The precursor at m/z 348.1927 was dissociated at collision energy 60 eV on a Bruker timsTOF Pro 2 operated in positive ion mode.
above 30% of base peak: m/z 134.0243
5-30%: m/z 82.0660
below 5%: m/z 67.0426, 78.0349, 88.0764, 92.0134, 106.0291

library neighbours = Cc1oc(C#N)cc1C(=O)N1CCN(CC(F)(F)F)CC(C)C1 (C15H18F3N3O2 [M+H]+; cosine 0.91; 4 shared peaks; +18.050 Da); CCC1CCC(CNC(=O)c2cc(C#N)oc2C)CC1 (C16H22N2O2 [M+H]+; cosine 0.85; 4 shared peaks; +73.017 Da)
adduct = [M+H]+
formula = C18H25N3O4
fragments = 134.0243 C7H4NO2+, 88.0764 C4H10NO+, 82.0660 C5H8N+
groups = amide, tertiary amine, nitrile, morpholine, furan
smiles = CCOC1CC(CNC(=O)c2cc(C#N)oc2C)(N2CCOCC2)C1
name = 5-cyano-N-{[3-ethoxy-1-(morpholin-4-yl)cyclobutyl]methyl}-2-methylfuran-3-carboxamide
